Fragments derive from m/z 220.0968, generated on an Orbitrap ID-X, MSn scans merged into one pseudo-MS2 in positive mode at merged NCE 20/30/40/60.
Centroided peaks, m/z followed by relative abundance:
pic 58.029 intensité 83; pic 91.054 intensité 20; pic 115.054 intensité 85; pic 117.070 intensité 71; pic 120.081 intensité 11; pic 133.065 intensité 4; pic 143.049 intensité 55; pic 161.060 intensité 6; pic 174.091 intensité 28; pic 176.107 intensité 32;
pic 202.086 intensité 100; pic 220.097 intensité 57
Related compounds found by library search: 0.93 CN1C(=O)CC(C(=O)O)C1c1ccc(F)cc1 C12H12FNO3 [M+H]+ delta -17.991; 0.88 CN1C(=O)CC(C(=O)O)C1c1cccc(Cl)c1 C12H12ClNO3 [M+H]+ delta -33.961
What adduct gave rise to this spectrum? [M+H]+
Candidate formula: C12H13NO3
Any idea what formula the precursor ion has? C12H14NO3+
Substructure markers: 91.054 = benzyl/tropylium
Please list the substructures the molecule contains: carboxylic acid; lactam; benzene ring
Elucidated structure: c1ccc(C2C(C(=O)O)CC(=O)N2C)cc1
